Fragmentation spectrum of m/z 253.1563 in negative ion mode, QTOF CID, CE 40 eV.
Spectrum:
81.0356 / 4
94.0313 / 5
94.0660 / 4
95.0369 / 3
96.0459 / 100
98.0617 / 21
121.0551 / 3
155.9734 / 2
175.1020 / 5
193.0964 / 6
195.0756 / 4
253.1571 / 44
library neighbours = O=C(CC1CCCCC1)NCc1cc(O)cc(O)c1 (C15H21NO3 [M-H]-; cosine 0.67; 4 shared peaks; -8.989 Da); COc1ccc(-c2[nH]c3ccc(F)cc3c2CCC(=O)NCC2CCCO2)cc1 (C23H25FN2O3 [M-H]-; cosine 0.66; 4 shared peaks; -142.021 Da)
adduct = [M-H]-
candidate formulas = C13H22N2O3 (+2.1 ppm), C11H24F2N2S (+3.0 ppm), C13H22F4 (-8.6 ppm), C13H25ClF2 (+9.0 ppm); 8 CHNOPSFCl formulas within 10 ppm
formula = C13H22N2O3
rdbe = 4
name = (2R)-N-{[1-(methoxymethyl)cyclobutyl]methyl}-6-oxopiperidine-2-carboxamide
smiles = COCC1(CNC(=O)C2CCCC(=O)N2)CCC1
